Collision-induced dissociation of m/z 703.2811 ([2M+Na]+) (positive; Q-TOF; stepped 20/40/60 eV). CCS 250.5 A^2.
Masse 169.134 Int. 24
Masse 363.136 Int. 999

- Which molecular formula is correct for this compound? C16H24N2O4S
- Groups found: amide, sulfone, methoxy, tertiary amine, benzene ring, piperidine
- Assigned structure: COc1cccc(S(=O)(=O)CCN2CCCC(NC(C)=O)C2)c1
